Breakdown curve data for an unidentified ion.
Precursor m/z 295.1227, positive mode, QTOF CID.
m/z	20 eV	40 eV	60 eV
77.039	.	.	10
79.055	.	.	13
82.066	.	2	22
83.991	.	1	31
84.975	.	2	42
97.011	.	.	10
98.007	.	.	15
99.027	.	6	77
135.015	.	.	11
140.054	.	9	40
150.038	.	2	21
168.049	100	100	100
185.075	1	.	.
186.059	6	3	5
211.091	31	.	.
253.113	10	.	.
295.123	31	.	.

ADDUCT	[M+H]+
FRAGMENTS	211.091 C10H15N2OS+, 168.049 C8H10NOS+, 150.038 C8H8NS+, 140.054 C7H10NS+, 135.015 C7H5NS+, 98.007 C4H4NS+, 83.991 C3H2NS+
FORMULA	C13H18N4O2S
SMILES	O=C(c1csc(CC(C)C)n1)N(C)Cc1noc(C)n1
